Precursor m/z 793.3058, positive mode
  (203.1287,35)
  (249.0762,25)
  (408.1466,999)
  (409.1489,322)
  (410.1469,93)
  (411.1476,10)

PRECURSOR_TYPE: [2M+Na]+
Which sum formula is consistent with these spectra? C19H23N5O2S
Which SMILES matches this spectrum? CC(C)c1nc2n(n1)CCCC2NS(=O)(=O)Cc1cccc2cccnc12
Which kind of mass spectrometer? Bruker timsTOF Pro 2
Collision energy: 40 eV
Collision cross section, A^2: 265.7
